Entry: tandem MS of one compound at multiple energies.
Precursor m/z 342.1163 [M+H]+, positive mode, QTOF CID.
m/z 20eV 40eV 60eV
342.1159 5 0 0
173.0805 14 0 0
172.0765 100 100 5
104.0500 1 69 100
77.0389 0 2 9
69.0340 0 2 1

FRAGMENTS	172.0765 C11H10NO+
FORMULA	C19H19NO3S
SMILES	COc1cccc(CS(=O)Cc2nc(-c3ccccc3)oc2C)c1
